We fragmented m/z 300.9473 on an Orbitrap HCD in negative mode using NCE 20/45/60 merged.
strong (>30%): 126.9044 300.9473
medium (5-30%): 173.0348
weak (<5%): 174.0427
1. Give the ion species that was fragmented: [M-H]-
2. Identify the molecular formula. C9H7IN2O2
3. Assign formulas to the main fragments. 173.0348 C9H5N2O2-, 126.9044 I-
4. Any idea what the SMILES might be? COC(=O)c1ccc2c(I)[nH]nc2c1
5. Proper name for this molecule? Methyl 3-iodo-1H-indazole-6-carboxylate
